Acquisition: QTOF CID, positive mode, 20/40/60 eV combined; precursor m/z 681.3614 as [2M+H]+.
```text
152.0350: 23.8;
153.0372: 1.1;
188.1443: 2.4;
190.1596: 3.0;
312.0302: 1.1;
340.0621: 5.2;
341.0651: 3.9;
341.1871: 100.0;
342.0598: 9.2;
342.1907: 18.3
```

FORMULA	C20H24N2O3
FRAGMENTS	341.1871 C20H25N2O3+; 190.1596 C13H20N+; 152.0350 C7H6NO3+
GROUPS	amide; methoxy; benzene ring; pyridine
SMILES	COc1cc(=O)[nH]cc1C(=O)N1CCCCCC1c1cccc(C)c1
